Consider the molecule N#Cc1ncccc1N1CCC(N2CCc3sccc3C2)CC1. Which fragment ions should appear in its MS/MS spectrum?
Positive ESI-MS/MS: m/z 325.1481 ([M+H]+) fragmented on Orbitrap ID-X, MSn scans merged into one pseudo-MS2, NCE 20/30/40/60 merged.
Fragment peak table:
# S [above 30% of base peak]
70.0649 [C4H8N+],130.0398 [C7H4N3+],158.0710 [C9H8N3+],184.0868 [C11H10N3+],215.1291 [C12H15N4+],325.1478 [C18H21N4S+]
# M [5-30%]
76.0181 [C5H2N+],78.0337 [C5H4N+],80.0493 [C5H6N+],103.0289 [C6H3N2+],156.0680 [C10H8N2+],157.0758 [C10H9N2+],168.0681 [C11H8N2+],182.0712 [C11H8N3+],183.0790 [C11H9N3+]
